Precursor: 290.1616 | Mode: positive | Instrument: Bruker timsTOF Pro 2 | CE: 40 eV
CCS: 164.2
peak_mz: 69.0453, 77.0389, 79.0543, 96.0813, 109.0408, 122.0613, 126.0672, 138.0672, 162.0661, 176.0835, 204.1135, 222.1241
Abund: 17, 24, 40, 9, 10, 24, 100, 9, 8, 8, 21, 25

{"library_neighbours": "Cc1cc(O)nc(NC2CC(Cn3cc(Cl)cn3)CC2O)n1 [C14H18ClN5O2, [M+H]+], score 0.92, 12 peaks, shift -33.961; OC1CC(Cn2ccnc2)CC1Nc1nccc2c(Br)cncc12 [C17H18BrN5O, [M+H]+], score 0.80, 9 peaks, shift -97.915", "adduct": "[M+H]+", "candidate_formulas": "C14H19N5O2 (+1.6 ppm), C14H27NOS2 (+3.2 ppm), C9H20ClN9 (+4.5 ppm); 11 CHNOPSFCl formulas within 10 ppm", "formula": "C14H19N5O2", "fragments": "222.1241 C11H16N3O2+; 126.0672 C5H8N3O+; 122.0613 C7H8NO+; 79.0543 C6H7+; 77.0389 C6H5+", "groups": "alcohol, pyrazole, pyrimidine", "smiles": "Cc1cc(=O)[nH]c(NC2CC(Cn3cccn3)CC2O)n1"}
